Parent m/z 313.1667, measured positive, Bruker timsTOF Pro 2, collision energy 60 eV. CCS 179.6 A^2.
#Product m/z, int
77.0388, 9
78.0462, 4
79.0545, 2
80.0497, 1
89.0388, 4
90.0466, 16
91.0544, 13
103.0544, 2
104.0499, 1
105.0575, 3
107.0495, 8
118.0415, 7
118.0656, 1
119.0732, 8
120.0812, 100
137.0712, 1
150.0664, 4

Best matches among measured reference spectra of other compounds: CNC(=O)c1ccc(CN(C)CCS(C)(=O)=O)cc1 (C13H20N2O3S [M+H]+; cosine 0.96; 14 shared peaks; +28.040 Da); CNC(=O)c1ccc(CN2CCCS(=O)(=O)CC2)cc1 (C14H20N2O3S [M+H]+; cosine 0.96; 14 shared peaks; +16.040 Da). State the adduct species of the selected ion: [M+H]+. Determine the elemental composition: C17H20N4O2. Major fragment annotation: 120.0812 C8H10N+; 91.0544 C7H7+; 90.0466 C7H6+. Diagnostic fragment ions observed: 91.0544 = benzyl/tropylium; 77.0388 = phenyl. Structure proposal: CNC(=O)c1ccc(CN(c2nccc(OC)n2)C2CC2)cc1. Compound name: 4-{[cyclopropyl(4-methoxypyrimidin-2-yl)amino]methyl}-N-methylbenzamide.
